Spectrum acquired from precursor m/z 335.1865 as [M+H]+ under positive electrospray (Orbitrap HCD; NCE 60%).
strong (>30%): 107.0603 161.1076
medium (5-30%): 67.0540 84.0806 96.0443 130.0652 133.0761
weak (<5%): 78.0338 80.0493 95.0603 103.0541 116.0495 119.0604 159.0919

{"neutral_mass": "334.1794", "candidate_formulas": "C12H23F5N4O (+0.1 ppm), C20H22N4O (-0.4 ppm), C17H23FN4O2 (-3.8 ppm), C8H25F2N8O2P (-4.2 ppm); 17 CHNOPSFCl formulas within 5 ppm", "formula": "C20H22N4O", "fragments": "161.1076 C10H13N2+, 133.0761 C8H9N2+, 130.0652 C9H8N+, 107.0603 C6H7N2+, 96.0443 C5H6NO+, 95.0603 C5H7N2+, 84.0806 C5H10N+, 67.0540 C5H7+", "groups": "amide; nitrile; benzene ring; pyridine; pyrrolidine", "smiles": "N#Cc1ccc(CCC(=O)NCC2CCCN2c2ccccn2)cc1"}
